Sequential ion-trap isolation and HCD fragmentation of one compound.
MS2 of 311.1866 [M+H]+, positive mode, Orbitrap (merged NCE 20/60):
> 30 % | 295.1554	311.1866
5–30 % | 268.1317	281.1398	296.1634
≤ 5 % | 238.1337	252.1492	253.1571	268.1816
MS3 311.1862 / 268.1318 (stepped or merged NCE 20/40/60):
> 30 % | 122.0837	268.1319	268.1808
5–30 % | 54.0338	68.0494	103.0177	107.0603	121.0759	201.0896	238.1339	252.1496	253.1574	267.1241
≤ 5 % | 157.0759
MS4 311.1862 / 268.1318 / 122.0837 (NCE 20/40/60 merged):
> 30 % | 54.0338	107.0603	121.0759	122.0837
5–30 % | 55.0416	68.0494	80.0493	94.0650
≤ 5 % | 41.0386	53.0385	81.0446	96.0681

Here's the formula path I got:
C18H23N4O+, minus C3H7 gives C15H16N4O+
{"formula": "C18H22N4O", "smiles": "CC(C)(C)c1cc(Nc2ccc(C(N)=O)cc2)nc(C2CC2)n1"}
